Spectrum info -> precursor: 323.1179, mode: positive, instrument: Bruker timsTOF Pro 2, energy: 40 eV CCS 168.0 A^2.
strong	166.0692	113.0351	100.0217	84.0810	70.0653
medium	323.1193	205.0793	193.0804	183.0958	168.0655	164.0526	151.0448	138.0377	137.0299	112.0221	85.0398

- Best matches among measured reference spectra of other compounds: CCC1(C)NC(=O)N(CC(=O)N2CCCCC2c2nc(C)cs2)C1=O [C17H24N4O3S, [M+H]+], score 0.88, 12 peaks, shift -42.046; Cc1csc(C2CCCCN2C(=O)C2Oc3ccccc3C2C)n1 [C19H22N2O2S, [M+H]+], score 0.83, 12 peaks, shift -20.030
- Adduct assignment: [M+H]+
- What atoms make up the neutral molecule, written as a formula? C14H18N4O3S
- State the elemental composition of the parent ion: C14H19N4O3S+
- Class-specific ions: 84.0810 = tetrahydropyridinium (piperidine type)
- Give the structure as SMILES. Cc1csc(C2CCCCN2C(=O)CN2C(=O)CNC2=O)n1
